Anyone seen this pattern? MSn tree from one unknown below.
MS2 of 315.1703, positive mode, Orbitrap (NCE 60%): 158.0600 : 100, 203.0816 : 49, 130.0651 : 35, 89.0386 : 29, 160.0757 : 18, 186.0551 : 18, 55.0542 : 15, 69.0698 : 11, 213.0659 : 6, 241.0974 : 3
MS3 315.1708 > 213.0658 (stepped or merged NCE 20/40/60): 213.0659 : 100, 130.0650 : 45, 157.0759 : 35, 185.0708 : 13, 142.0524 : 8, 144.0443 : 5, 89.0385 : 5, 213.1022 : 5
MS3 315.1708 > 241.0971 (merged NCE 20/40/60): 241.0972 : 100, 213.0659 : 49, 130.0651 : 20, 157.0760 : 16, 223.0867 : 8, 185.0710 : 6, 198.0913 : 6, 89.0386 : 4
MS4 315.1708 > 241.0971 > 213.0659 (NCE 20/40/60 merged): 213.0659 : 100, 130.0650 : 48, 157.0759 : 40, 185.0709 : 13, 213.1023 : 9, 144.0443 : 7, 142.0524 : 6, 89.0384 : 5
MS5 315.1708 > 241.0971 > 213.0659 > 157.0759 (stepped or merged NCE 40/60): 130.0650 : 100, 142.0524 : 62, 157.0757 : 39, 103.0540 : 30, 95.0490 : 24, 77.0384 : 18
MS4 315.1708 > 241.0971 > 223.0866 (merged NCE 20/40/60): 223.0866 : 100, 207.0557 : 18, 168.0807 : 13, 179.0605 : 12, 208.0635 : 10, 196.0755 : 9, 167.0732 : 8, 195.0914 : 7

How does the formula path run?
C18H23N2O3+ -(C6H14O)-> C12H9N2O2+
C18H23N2O3+ -(C4H10O)-> C14H13N2O2+ -(C2H4)-> C12H9N2O2+ -(C2O2)-> C10H9N2+
C18H23N2O3+ -(C4H10O)-> C14H13N2O2+ -(H2O)-> C14H11N2O+
- Which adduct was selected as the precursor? [M+H]+
- Elemental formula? C18H22N2O3
- Annotated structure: Cn1c(=O)cc(C(=O)NC2CCOC(C)(C)C2)c2ccccc21
